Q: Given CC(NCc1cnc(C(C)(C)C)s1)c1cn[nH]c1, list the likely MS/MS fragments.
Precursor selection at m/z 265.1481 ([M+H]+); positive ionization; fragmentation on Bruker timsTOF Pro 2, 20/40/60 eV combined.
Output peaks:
- m/z=142.069 i=100 assignment=C7H12NS+
- m/z=265.149 i=76 assignment=C13H21N4S+
- m/z=86.007 i=34 assignment=C3H4NS+
- m/z=171.096 i=27 assignment=C8H15N2S+
- m/z=95.061 i=23 assignment=C5H7N2+
- m/z=127.046 i=18 assignment=C6H9NS+
- m/z=112.022 i=11
- m/z=126.038 i=7 assignment=C6H8NS+
CCS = 160.5
